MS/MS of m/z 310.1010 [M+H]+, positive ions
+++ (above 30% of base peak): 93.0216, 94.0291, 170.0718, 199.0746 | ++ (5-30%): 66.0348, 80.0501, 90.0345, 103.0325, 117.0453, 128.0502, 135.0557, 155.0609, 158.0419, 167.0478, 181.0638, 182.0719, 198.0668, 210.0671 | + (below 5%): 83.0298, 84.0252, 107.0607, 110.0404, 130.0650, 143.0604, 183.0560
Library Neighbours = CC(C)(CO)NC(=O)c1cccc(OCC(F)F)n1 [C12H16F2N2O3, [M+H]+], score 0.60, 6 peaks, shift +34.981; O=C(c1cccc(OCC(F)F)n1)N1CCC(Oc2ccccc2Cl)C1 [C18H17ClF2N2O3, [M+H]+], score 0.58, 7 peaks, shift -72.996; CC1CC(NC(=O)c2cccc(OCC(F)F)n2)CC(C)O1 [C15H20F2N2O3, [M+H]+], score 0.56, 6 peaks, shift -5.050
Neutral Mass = 309.0925
Formula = C14H13F2N3O3
Precursor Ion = C14H14F2N3O3+
Smiles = Cc1ccc(NC(=O)c2cccc(OCC(F)F)n2)c(O)n1
Instrument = Bruker timsTOF Pro 2
Collision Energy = 60 eV
Ccs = 164.6
